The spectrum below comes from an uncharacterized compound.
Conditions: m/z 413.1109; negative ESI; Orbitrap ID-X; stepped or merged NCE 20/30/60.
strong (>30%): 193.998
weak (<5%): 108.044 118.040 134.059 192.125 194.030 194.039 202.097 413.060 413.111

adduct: [M-H]-
formula: C17H18ClF3N6O
smiles: CN1CCN(c2ncc(NC(=O)Nc3ccc(Cl)c(C(F)(F)F)c3)cn2)CC1
